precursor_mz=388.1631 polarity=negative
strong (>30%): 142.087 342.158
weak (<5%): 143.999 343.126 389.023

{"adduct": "[M+HCOO]-", "neutral_mass": "343.1644", "formula": "C17H21N5O3", "fragments": "342.158 C17H20N5O3-, 142.087 C7H12NO2-", "name": "4-{[(1-benzyl-1H-1,2,4-triazol-3-yl)carbamoyl]amino}cyclohexane-1-carboxylic acid", "smiles": "O=C(Nc1ncn(Cc2ccccc2)n1)NC1CCC(C(=O)O)CC1", "instrument": "Bruker timsTOF Pro 2", "collision_energy": "20 eV", "ccs": "201.5"}
